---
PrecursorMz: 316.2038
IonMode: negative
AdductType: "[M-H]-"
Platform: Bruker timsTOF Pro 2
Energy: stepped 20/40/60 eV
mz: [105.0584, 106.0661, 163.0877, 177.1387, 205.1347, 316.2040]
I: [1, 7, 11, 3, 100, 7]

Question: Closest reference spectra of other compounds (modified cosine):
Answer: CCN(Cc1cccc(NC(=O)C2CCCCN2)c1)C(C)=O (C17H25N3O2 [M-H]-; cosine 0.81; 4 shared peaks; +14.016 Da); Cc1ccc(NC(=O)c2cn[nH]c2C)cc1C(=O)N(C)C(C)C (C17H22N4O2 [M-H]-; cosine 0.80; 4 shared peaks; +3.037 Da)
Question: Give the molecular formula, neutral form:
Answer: C18H27N3O2
Question: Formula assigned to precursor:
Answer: C18H26N3O2-
Question: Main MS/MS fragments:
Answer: 205.1347 C12H17N2O-, 177.1387 C11H17N2-, 163.0877 C9H11N2O-, 106.0661 C7H8N-
Question: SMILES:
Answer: N(C)(C(=O)c1cc(NC(=O)NC2CCCC2)ccc1C)C(C)C
